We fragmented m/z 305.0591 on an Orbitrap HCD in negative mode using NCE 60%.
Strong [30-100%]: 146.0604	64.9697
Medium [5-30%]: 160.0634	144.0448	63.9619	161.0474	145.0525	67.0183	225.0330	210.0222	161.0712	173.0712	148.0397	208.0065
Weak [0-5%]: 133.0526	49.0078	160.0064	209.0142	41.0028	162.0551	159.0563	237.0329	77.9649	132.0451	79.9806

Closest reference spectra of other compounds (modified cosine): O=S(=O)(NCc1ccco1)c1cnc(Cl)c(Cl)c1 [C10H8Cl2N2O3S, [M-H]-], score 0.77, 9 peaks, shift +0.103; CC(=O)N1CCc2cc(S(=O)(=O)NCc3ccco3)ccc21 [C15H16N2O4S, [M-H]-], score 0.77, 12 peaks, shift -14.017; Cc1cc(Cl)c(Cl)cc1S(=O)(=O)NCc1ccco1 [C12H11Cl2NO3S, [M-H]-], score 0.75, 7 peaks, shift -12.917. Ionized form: [M-H]-. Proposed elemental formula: C14H14N2O4S. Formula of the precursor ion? C14H13N2O4S-. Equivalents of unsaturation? 9. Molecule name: N-(2-furylmethyl)-2-oxo-1,2,3,4-tetrahydro-6-quinolinesulfonamide. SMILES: O=C1CCc2cc(S(=O)(=O)NCc3ccco3)ccc2N1.
